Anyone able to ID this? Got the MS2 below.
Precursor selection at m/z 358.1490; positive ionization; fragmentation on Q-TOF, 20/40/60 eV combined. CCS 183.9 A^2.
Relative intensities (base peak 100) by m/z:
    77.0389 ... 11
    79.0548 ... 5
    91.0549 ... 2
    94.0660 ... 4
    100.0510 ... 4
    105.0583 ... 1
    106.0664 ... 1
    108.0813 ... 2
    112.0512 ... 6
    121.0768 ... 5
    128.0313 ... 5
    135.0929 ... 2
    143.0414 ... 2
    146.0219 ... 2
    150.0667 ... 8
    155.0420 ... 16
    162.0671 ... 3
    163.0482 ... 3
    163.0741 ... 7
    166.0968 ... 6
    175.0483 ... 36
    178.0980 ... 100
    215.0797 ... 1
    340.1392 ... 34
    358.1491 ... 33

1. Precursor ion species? [M+H]+
2. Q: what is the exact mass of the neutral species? 357.1413
3. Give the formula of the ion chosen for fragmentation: C15H19F3N5O2+
4. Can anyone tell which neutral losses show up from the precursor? H2O (water) to 340.1392
5. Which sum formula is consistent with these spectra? C15H18F3N5O2
6. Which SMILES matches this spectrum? Cn1c(C2CC(O)C(CNc3cccc(C(F)(F)F)n3)C2)n[nH]c1=O
